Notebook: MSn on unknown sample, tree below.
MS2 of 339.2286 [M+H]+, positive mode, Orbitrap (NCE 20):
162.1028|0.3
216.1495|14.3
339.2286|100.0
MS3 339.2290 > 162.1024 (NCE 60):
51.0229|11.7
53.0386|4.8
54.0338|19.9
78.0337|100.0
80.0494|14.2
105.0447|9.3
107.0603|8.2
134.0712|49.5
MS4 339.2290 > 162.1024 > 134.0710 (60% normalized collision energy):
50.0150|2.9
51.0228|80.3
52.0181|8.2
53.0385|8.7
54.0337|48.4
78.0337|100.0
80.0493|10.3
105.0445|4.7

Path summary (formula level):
C19H27N6+ -(C10H15N3)-> C9H12N3+ -(C2H4)-> C7H8N3+
formula	C19H26N6
name	N-[1-(6-cyclobutylpyrimidin-4-yl)piperidin-3-yl]-N,5-dimethylpyrimidin-2-amine
smiles	Cc1cnc(N(C)C2CCCN(c3cc(C4CCC4)ncn3)C2)nc1
